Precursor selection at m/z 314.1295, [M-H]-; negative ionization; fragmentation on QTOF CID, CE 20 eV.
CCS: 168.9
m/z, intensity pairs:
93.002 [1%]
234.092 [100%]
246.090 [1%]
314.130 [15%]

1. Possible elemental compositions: C10H15F2N9O (0.0 ppm), C12H21N5O3S (+0.8 ppm), C10H20F3N5OS (+8.6 ppm); 36 CHNOPSFCl formulas within 10 ppm
2. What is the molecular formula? C12H21N5O3S
3. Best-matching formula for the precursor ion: C12H20N5O3S-
4. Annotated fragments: 234.092 C8H16N3O3S-
5. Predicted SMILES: C(NS(=O)(=O)CC)C(=O)N1CCN(Cc2cn[nH]c2)CC1
